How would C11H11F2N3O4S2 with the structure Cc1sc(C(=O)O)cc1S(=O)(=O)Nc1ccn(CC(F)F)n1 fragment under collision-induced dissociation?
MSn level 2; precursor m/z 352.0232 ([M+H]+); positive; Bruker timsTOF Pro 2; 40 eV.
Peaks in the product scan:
96.057 ... 16, 97.013 ... 7, 97.059 ... 8, 99.027 ... 6, 125.006 ... 7, 138.048 ... 10, 146.053 ... 100, 147.061 ... 36, 147.067 ... 7, 151.034 ... 7, 156.993 ... 8, 177.034 ... 10, 186.953 ... 11, 220.018 ... 19, 228.028 ... 8, 242.055 ... 8
CCS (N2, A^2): 173.1
